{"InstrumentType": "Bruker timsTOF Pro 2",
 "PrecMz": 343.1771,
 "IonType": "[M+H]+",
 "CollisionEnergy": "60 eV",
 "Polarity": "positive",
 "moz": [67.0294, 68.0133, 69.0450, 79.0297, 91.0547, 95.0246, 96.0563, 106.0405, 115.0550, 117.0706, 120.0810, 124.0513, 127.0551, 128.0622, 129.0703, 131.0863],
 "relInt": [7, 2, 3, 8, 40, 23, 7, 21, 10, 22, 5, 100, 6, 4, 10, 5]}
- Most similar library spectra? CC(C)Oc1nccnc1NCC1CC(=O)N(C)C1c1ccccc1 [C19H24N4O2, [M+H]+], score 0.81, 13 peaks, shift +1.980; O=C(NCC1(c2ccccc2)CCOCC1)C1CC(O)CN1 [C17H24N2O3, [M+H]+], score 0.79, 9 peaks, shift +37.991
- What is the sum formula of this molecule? C18H22N4O3
- What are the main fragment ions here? 124.0513 C5H6N3O+; 117.0706 C9H9+; 106.0405 C5H4N3+; 95.0246 C4H3N2O+; 91.0547 C7H7+
- Predicted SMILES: CN1C(=O)CC(CNc2cncc(OCCO)n2)C1c1ccccc1
